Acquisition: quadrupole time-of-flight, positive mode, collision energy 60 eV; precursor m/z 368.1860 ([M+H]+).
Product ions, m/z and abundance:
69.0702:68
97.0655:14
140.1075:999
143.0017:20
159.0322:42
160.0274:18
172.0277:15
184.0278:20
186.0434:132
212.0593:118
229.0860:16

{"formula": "C17H26ClN5O2", "smiles": "C1CCCC1C(=O)NCCN1CCN(c2nc(OC)ncc2Cl)CC1"}
